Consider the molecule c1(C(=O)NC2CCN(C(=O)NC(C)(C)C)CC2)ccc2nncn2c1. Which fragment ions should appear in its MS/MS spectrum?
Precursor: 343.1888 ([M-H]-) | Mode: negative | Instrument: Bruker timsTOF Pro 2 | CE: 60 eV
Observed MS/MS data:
91.0305:251 118.0423:999[C6H4N3-]
CCS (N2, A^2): 197.5
